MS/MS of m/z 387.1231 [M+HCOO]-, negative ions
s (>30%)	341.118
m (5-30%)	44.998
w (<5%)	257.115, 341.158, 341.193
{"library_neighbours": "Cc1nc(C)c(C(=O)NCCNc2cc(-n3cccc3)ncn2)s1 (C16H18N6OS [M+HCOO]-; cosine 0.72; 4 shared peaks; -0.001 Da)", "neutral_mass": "342.1263", "formula": "C16H18N6OS", "neutral_losses": "CH2O2 (formic acid from the adduct) to 341.118", "smiles": "Cc1cc(C)n(-c2ccc(NCCNC(=O)c3cccs3)nn2)n1", "instrument": "Orbitrap ID-X", "collision_energy": "NCE 15%"}
